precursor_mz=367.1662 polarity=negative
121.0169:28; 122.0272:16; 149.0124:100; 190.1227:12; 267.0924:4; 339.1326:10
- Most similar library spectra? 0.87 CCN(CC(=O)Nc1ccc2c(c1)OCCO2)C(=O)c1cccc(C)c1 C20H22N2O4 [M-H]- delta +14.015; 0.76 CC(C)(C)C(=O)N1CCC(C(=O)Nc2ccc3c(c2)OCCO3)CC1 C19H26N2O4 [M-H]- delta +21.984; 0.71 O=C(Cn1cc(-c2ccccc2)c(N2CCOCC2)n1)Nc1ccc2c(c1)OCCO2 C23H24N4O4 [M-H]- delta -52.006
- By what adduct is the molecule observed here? [M-H]-
- Assigned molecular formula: C21H24N2O4
- Losses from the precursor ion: C2H4 (ethylene) to 339.1326
- Elucidated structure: CCN(CC(=O)Nc1ccc2c(c1)OCCO2)C(=O)c1ccc(C)cc1C
- Library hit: N-(2,3-dihydro-1,4-benzodioxin-6-yl)-2-[1-(2,4-dimethylphenyl)-N-ethylformamido]acetamide
- Instrument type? Bruker timsTOF Pro 2
- Energy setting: 40 eV
- Collision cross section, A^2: 207.6
